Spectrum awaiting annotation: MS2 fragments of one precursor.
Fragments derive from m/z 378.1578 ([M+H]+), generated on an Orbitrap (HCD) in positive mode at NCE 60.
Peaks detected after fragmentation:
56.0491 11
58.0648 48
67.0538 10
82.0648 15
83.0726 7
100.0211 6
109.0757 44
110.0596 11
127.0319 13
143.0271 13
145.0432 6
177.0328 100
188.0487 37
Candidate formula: C17H23N5O3S. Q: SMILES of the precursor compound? CCn1cnc(S(=O)(=O)N2CCC(C(=O)Nc3ncccc3C)CC2)c1.
